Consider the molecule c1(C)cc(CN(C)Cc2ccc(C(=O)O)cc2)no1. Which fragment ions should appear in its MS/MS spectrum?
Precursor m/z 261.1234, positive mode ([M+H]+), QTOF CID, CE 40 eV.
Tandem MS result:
#Mass,int %
77.040,5.9
107.050,68.0
135.045,100.0
178.087,2.2
